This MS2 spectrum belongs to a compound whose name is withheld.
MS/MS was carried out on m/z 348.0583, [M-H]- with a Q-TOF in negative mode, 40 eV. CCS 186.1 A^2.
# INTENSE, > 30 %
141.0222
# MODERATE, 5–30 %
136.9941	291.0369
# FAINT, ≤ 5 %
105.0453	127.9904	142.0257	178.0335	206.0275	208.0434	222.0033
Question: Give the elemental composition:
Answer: C16H16ClN3O2S
Question: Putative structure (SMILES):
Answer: Cc1cc(NC(=O)C2CC2)sc1C(=O)N(C)c1ccc(Cl)cn1
